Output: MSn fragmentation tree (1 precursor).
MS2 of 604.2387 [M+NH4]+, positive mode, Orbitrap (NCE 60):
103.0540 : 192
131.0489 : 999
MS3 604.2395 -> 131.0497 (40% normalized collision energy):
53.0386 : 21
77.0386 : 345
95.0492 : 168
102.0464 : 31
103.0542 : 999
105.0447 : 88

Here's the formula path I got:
C30H38NO12+ -(C21H31NO11)-> C9H7O+
Elemental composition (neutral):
C30H34O12
Class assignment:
Cinnamic acid esters
Predicted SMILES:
CC1OC(OCC2OC(OC(=O)C=Cc3ccccc3)C(O)C(O)C2O)C(OC(=O)C=Cc2ccccc2)C(O)C1O
